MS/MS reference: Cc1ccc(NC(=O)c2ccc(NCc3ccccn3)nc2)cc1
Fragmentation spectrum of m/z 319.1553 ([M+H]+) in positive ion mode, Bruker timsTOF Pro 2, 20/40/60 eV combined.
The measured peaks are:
Ion at 65.039, int. 4; Ion at 66.034, int. 3; Ion at 80.050, int. 4 = C5H6N+; Ion at 91.055, int. 2 = C7H7+; Ion at 92.050, int. 32 = C6H6N+; Ion at 107.061, int. 2 = C6H7N2+; Ion at 121.040, int. 41 = C6H5N2O+; Ion at 157.076, int. 3; Ion at 167.063, int. 3; Ion at 168.069, int. 2 = C11H8N2+; Ion at 169.076, int. 3 = C11H9N2+; Ion at 184.087, int. 5 = C11H10N3+; Ion at 185.072, int. 5; Ion at 186.103, int. 3 = C11H12N3+; Ion at 210.103, int. 10 = C13H12N3+; Ion at 211.099, int. 2 = C12H11N4+; Ion at 212.082, int. 26 = C12H10N3O+; Ion at 319.156, int. 100 = C19H19N4O+
CCS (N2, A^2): 182.7
